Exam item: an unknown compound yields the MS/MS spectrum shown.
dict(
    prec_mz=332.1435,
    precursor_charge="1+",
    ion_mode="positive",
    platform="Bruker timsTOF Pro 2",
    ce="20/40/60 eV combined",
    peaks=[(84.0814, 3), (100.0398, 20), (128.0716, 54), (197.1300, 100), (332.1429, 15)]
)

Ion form [M+H]+; neutral M computed as 332.1435 - 1.0073 = 331.1362.
Elemental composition C17H21N3O2S (+2.3 ppm, RDBE 9), picked from 55 formulas within 10 ppm.
Interpreting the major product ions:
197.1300 C10H17N2O2+, loss of C7H5NS
128.0716 C6H10NO2+, loss of C11H12N2S
100.0398 C4H6NO2+, loss of C13H16N2S
Which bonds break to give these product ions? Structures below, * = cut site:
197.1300 *C1CCCN1CCCN1CCOC1=O
128.0716 *CCCN1CCOC1=O
100.0398 *CN1CCOC1=O
Pretty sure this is O=C1OCCN1CCCN1CCCC1c1nc2ccccc2s1 - formula checks out as C17H21N3O2S.
